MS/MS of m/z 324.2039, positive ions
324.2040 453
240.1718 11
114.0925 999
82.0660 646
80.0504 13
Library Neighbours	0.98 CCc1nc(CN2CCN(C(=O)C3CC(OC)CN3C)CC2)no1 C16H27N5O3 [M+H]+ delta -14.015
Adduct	[M+H]+
Formula	C15H25N5O3
Fragments	114.0925 C6H12NO+, 82.0660 C5H8N+
Smiles	COC1CC(C(=O)N2CCN(Cc3noc(C)n3)CC2)N(C)C1
Name	1-[(2S,4S)-4-methoxy-1-methylpyrrolidine-2-carbonyl]-4-[(5-methyl-1,2,4-oxadiazol-3-yl)methyl]piperazine
Instrument	Bruker timsTOF Pro 2
Collision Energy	20/40/60 eV combined
Ccs	179.8
